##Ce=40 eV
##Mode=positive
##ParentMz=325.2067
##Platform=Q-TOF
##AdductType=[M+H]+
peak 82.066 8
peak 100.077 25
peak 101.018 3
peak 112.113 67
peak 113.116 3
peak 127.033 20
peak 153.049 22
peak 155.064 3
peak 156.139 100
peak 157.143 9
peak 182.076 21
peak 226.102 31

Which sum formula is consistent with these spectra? C16H28N4OS
Q: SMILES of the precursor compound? CC1CCN(CC(O)CN2CCN(c3nccs3)CC2)CC1
